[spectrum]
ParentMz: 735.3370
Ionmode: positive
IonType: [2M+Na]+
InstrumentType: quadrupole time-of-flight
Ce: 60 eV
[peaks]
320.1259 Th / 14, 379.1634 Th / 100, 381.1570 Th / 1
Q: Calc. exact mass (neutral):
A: 356.1736
Q: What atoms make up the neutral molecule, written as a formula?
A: C20H24N2O4
Q: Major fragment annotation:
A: 379.1634 C20H24N2NaO4+, 320.1259 C18H19NNaO3+
Q: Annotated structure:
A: COc1ccc2cccc(CC(=O)N3CCCC(O)(CC(N)=O)C3)c2c1
